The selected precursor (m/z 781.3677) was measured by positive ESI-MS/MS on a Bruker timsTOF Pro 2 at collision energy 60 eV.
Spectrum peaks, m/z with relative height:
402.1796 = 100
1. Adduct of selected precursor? [2M+Na]+
2. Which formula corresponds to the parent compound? C22H25N3O3
